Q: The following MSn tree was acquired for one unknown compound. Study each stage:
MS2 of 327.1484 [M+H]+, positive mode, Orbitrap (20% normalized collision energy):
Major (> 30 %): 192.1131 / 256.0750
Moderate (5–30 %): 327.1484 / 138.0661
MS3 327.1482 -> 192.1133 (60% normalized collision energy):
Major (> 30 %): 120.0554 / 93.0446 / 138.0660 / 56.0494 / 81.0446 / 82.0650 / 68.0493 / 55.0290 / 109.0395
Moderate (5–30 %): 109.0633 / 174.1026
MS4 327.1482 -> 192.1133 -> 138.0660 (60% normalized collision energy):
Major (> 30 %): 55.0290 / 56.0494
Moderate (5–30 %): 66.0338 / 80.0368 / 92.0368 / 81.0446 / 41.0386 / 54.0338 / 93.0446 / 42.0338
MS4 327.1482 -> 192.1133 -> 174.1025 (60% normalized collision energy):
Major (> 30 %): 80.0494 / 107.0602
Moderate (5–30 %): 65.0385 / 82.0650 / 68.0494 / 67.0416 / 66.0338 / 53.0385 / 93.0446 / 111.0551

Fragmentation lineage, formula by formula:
C14H23N4O3S+ -(C4H9NO2S)-> C10H14N3O+ -(C4H6)-> C6H8N3O+
C14H23N4O3S+ -(C4H9NO2S)-> C10H14N3O+ -(H2O)-> C10H12N3+
Candidate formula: C14H22N4O3S
Which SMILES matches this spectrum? O=S(=O)(C1CCN(c2nccc(CO)n2)CC1)N1CCCC1
